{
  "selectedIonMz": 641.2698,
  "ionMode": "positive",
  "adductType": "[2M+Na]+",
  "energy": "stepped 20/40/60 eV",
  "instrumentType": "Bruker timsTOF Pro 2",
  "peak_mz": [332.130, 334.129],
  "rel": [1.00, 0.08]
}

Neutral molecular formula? C16H23NO3S
